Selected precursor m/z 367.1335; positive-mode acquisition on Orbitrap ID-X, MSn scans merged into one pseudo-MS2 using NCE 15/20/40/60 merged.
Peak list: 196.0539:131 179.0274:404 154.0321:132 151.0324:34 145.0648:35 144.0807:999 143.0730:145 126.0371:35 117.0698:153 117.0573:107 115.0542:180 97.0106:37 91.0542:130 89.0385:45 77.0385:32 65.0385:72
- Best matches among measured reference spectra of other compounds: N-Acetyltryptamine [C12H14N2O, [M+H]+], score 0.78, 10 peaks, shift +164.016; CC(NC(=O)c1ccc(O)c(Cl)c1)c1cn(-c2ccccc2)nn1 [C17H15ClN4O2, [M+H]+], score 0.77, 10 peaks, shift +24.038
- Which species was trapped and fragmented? [M+H]+
- Formula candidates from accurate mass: C18H18N6OS (-0.2 ppm), C14H23FN2O6S (+0.4 ppm), C16H28FO2PS2 (+2.7 ppm), C9H24ClFN6O4S (+2.7 ppm), C20H19ClN4O (+4.1 ppm); 53 CHNOPSFCl formulas within 5 ppm
- What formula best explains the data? C18H18N6OS
- Functional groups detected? amide, benzene ring, indole, thiophene
- In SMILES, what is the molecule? Cc1sc(-n2cnnn2)c(C(=O)NCCc2c[nH]c3ccccc23)c1C
